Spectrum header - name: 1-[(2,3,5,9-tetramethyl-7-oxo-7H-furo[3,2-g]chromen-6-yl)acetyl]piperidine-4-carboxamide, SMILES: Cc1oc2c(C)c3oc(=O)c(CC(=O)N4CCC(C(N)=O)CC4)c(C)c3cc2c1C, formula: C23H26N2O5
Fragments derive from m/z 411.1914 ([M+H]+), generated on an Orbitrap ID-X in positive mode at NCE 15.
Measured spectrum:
129.1017/5% <C6H13N2O+>
255.1016/11% <C16H15O3+>
283.0967/100% <C17H15O4+>
411.1926/7% <C23H27N2O5+>
